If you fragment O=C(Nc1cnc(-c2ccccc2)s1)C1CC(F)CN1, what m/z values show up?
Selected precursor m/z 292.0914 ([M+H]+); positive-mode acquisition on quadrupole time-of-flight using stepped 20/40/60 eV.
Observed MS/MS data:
Large (> 30 %)	292.0923 177.0489
Medium (5–30 %)	121.0118 88.0565 74.0068
Small (≤ 5 %)	160.0232 150.0379 104.0504 68.0508
CCS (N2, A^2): 168.1
